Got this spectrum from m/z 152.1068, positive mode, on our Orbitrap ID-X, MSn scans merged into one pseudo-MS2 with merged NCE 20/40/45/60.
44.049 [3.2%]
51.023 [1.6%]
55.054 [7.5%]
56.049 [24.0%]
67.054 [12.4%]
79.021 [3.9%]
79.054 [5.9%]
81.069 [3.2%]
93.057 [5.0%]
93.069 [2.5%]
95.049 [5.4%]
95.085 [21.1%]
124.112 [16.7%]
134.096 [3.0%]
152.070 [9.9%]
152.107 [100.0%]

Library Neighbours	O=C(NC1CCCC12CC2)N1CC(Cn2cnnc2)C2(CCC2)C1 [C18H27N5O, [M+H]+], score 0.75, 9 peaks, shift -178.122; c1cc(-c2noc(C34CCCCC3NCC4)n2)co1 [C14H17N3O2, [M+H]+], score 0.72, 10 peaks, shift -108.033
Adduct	[M+H-H2O]+
Neutral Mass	169.1103
Formula	C9H15NO2
Precursor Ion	C9H14NO+
Smiles	O=C(O)C1C2CCCC1CNC2
Name	3-azabicyclo[3.3.1]nonane-9-carboxylic acid
